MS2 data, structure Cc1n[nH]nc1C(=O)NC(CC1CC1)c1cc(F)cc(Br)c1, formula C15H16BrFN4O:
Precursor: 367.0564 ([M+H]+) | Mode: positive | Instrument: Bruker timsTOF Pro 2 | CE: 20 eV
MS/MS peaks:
MZ = [82.0301, 99.0563, 110.0358, 127.0622, 139.0875, 147.0608, 161.0769, 162.0844, 186.9560, 201.9669, 213.9678, 241.0029, 254.9938, 282.9880, 310.9950, 367.0591]
ab = [17, 21, 12, 54, 10, 7, 24, 85, 32, 53, 15, 27, 21, 33, 100, 29]
CCS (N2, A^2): 179.8
